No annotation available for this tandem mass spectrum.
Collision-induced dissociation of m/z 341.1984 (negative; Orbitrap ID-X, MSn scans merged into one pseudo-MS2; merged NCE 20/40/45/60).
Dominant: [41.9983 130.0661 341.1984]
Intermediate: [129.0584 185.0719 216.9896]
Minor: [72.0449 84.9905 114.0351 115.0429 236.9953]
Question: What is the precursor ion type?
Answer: [M-H]-
Question: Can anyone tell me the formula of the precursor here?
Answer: C19H25N4O2-
Question: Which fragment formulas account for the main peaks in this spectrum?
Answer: 185.0719 C11H9N2O-; 130.0661 C9H8N-; 129.0584 C9H7N-; 115.0429 C8H5N-; 41.9983 CNO-
Question: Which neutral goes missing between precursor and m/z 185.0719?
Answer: C8H16N2O
Question: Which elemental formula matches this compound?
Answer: C19H26N4O2
Question: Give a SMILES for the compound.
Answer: CC(=O)N(C)C1CCN(C(=O)NCCc2cccc3[nH]ccc23)CC1
